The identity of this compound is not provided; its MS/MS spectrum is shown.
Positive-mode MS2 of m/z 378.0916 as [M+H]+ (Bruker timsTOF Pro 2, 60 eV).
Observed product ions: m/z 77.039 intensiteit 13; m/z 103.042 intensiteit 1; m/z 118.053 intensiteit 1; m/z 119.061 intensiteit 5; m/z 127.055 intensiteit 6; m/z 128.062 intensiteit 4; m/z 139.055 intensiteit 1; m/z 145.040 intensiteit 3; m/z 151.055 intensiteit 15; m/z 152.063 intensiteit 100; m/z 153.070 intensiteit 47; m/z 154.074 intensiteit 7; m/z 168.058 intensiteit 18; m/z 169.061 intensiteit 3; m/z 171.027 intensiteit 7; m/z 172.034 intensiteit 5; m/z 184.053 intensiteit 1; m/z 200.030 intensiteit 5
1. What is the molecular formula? C20H15N3O3S
2. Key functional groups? aniline nitrogen; sulfonamide; benzene ring
3. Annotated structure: O=S(=O)(Nc1nnc(-c2ccccc2)o1)c1ccccc1-c1ccccc1
4. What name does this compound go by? N-(5-phenyl-1,3,4-oxadiazol-2-yl)-[1,1'-biphenyl]-2-sulfonamide
